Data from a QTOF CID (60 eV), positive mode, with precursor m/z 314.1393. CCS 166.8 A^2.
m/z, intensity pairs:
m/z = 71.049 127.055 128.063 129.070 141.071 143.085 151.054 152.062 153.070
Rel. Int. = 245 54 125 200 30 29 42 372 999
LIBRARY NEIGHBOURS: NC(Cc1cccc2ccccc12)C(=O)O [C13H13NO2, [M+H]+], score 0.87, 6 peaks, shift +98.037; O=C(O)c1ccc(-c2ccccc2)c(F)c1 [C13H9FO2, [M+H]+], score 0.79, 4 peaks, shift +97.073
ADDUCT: [M+H]+
NEUTRAL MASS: 313.1314
FORMULA: C18H19NO4
PRECURSOR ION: C18H20NO4+
RDBE: 10
NAME: 3-(naphthalen-1-yl)-2-{[(2S)-oxolan-2-yl]formamido}propanoic acid
SMILES: O=C(O)C(Cc1cccc2ccccc12)NC(=O)C1CCCO1
